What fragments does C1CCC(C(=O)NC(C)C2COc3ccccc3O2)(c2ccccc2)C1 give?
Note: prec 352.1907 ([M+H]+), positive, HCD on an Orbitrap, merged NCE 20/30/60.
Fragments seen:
[67.054,10] C5H7+, [91.054,75] C7H7+, [121.028,2] C7H5O2+, [145.101,100] C11H13+, [180.101,3] C10H14NO2+, [352.190,9] C22H26NO3+
